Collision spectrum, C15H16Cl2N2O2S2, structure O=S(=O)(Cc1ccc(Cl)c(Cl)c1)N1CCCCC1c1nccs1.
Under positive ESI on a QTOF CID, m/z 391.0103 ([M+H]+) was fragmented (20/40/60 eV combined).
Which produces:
- S >30%: 158.9774
- M 5-30%: 123.0008 [C5H3N2S+], 215.0317, 242.0506, 243.9757 [C10H8Cl2NS+], 391.0112 [C15H17Cl2N2O2S2+]
- W <5%: 167.0646 [C8H11N2S+]
